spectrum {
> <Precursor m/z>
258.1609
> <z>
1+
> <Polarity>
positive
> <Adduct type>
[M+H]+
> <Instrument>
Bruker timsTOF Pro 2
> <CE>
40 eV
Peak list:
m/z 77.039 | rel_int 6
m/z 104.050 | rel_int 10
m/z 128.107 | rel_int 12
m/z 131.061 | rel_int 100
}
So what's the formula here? C15H19N3O. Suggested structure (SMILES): c1ccc2c(CN3CCCC4COCC43)n[nH]c2c1.
